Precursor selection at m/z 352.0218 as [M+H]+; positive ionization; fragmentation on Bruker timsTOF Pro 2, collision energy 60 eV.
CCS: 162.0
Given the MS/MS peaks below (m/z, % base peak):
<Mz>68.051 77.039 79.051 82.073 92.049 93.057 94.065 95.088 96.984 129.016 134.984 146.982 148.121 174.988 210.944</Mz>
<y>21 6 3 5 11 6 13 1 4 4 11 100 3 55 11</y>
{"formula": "C13H12ClF2NO4S", "smiles": "N1(S(=O)(=O)c2c(Cl)ccc(F)c2F)C2CCC1C(C(=O)O)C2"}
